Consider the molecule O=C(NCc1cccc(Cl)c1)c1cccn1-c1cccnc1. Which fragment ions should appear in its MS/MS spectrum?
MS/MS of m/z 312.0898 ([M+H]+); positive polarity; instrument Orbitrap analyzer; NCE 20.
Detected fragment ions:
125.0151:3
145.0757:6
171.0551:25
312.0893:100
